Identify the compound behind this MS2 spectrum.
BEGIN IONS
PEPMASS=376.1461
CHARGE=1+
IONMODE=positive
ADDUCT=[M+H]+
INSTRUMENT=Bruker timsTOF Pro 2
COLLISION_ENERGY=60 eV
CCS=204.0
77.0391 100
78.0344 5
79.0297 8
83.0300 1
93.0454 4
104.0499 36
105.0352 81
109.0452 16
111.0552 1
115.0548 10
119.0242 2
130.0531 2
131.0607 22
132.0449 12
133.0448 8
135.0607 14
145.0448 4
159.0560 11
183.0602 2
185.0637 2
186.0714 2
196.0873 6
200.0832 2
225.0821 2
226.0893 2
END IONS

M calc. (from [M+H]+): 376.1461 - 1.0073 = 375.1388 Da
The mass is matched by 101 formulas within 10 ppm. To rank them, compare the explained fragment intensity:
C22H18FN3O2 +1.4 ppm, 100%
C19H19F2N3O3 -1.7 ppm, 100%
C13H20F2N7O2P +1.1 ppm, 99%
Candidates C22H18FN3O2 and C19H19F2N3O3 share identical fragment coverage; final call C22H18FN3O2 (+1.4 ppm, RDBE 15).
Given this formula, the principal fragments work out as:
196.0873 C12H10N3+, loss of C10H9FO2
135.0607 C9H8F+, loss of C13H11N3O2
133.0448 C9H6F+, loss of C13H13N3O2
132.0449 C8H6NO+, loss of C14H13FN2O
131.0607 C8H7N2+, loss of C14H12FNO2
115.0548 C9H7+, loss of C13H12FN3O2
109.0452 C7H6F+, loss of C15H13N3O2; fluorobenzyl
104.0499 C7H6N+, loss of C15H13FN2O2
77.0391 C6H5+, loss of C16H14FN3O2; phenyl
Substructure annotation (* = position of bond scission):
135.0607 *C1CC1c1ccc(F)cc1
133.0448 *C1CC1c1ccc(F)cc1
115.0548 *c1ccc(C2CC2*)cc1
109.0452 *C(*)c1ccc(F)cc1
The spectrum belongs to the C22H18FN3O2 compound C1(C(=O)Nc2ccc(NC(=O)c3ccccc3)nc2)CC1c1ccc(F)cc1.
